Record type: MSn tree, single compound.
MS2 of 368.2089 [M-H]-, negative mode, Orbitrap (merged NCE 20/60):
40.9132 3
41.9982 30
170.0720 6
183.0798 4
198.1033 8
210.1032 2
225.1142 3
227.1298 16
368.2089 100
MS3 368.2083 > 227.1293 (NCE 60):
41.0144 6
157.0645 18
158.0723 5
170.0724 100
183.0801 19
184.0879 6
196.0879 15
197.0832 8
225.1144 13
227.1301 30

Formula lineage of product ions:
C20H26N5O2- -(C7H11NO2)-> C13H15N4-
{"formula": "C20H27N5O2", "smiles": "CN(C(=O)N1CCC(c2nc(-c3ccccc3)n[nH]2)CC1)C1CCOCC1"}
